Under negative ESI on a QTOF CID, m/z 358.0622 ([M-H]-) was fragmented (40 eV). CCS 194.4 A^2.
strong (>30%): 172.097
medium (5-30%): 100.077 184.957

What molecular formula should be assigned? C16H19Cl2NO4
Putative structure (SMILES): O=C(O)CCN(C(=O)Cc1cc(Cl)ccc1Cl)C1CCOCC1
